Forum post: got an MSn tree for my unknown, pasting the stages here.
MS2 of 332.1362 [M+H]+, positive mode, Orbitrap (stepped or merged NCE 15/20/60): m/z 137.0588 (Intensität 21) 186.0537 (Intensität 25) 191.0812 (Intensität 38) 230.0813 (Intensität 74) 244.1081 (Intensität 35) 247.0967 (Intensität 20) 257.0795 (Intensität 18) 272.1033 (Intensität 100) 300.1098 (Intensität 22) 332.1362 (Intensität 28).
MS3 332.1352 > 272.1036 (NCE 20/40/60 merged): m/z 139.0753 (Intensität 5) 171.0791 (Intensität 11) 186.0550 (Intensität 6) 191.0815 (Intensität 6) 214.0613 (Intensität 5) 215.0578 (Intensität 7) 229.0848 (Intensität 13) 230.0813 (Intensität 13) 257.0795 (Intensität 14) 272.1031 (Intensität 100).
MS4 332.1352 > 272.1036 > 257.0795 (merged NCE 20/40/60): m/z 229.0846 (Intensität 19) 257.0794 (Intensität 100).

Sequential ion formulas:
C15H18N5O4+ -(CH4N2O)-> C14H14N3O3+ -(CH3)-> C13H11N3O3+
Which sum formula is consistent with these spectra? C15H17N5O4
SMILES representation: COC(=O)C1=C(C)Nc2nnnn2C1c1ccc(OC)cc1OC
